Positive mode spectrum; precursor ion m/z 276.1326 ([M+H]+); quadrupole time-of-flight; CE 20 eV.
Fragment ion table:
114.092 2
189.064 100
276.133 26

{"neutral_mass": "275.1245", "formula": "C12H16F3N3O", "fragments": "189.064 C8H8F3N2+", "rdbe": "5", "groups": "tertiary amine; pyridine; morpholine; trifluoromethyl", "smiles": "C(CN1CCOCC1)Nc1ccc(C(F)(F)F)cn1"}
